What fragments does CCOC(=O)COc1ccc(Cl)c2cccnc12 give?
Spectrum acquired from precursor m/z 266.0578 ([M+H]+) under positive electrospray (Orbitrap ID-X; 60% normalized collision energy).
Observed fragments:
127.0419:3 151.0183:29 162.0106:13 163.0184:4 164.0264:5 179.0134:83 180.0214:15 191.0141:2 192.0213:100
